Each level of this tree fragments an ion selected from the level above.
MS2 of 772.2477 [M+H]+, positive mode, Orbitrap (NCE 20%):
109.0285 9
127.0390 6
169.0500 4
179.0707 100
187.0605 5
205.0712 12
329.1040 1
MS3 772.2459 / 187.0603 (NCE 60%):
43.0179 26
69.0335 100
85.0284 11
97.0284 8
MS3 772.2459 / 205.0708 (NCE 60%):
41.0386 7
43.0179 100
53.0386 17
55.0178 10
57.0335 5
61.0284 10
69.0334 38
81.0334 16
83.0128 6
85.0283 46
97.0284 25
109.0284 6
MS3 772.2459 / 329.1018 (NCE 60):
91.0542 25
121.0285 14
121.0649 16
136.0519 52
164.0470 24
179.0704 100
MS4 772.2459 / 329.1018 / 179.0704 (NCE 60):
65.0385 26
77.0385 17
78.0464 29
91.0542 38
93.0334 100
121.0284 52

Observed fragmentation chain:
C37H42NO17+, minus C29H31NO12 gives C8H11O5+
C37H42NO17+, minus C29H29NO11 gives C8H13O6+
C37H42NO17+, minus C19H25NO11 gives C18H17O6+, minus C8H6O3 gives C10H11O3+
Formula: C37H41NO17
Smiles: OCC1OC(Oc2cc(OC(=O)c3c(C)cc(OC)cc3OC)cc(C)c2C(=O)Oc2cc(C)c(C(=O)NC(C)C(=O)O)c(O)c2)C(OC(C)=O)C(O)C1O
Name: Amidepsine H
